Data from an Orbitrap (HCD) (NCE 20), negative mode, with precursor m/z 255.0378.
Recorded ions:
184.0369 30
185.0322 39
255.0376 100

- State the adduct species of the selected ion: [M-H]-
- Give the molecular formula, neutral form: C11H7F3N2O2
- Determine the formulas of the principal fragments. 185.0322 C8H4F3N2-, 184.0369 C9H5F3N-
- Can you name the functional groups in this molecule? amide, ketone, nitrile, benzene ring, trifluoromethyl
- Can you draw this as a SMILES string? CC(=O)C(=O)Nc1ccc(C#N)c(C(F)(F)F)c1
- So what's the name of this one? N-[4-CYANO-3-(TRIFLUOROMETHYL)PHENYL]-2-OXOPROPANAMIDE
